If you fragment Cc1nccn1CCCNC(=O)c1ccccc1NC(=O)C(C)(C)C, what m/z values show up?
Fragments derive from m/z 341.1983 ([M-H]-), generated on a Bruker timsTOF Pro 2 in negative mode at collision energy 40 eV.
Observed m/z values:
strong (>30%): 81.046 176.108
medium (5-30%): 92.050 101.060 201.103 341.198
weak (<5%): 259.146
Collision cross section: 202.6
